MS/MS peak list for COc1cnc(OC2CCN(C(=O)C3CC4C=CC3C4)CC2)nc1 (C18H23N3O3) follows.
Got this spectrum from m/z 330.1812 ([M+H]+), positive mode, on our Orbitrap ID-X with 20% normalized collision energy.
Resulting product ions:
strong (>30%): 330.1817 [C18H24N3O3+] 264.1345 [C13H18N3O3+] 204.1383 [C13H18NO+] 138.0911 [C8H12NO+] 127.0500 [C5H7N2O2+] 84.0805 [C5H10N+]
medium (5-30%): 247.1078 [C13H15N2O3+] 121.0646 [C8H9O+]
weak (<5%): 136.0755 [C8H10NO+] 93.0696 [C7H9+]
